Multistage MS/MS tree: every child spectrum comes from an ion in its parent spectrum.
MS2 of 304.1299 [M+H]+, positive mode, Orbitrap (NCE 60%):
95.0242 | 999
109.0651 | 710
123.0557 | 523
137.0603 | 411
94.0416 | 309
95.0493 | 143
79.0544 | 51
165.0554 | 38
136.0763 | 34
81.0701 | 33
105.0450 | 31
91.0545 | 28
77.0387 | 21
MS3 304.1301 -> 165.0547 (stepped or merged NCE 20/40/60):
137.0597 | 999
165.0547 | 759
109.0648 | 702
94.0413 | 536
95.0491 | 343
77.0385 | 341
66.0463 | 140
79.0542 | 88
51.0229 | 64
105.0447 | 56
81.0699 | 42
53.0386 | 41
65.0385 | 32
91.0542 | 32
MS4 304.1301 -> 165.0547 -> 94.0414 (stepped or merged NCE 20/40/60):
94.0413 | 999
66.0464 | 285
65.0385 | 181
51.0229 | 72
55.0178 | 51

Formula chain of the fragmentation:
C15H18N3O4+ -(C6H9N3O)-> C9H9O3+ -(C3H3O2)-> C6H6O+
1. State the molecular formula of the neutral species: C15H17N3O4
2. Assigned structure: CCn1cc(C(=O)NC(C(=O)O)c2ccc(OC)cc2)cn1
